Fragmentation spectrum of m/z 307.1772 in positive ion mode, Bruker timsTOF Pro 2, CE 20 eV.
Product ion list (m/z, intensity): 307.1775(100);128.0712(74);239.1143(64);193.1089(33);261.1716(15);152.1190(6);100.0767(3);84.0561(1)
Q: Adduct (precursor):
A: [M+H]+
Q: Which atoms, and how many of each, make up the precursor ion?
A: C15H23N4O3+
Q: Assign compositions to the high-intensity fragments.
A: 261.1716 C14H21N4O+, 239.1143 C10H15N4O3+, 193.1089 C9H13N4O+, 152.1190 C8H14N3+, 128.0712 C6H10NO2+
Q: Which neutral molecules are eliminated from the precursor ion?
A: CH2O2 (formic acid (or H2O + CO)) to 261.1716
Q: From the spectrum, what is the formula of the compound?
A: C15H22N4O3
Q: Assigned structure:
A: O=C(CN1CCCC1C(=O)O)Nc1ccnn1C1CCCC1
Q: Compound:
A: 1-{[(1-cyclopentyl-1H-pyrazol-5-yl)carbamoyl]methyl}pyrrolidine-2-carboxylic acid
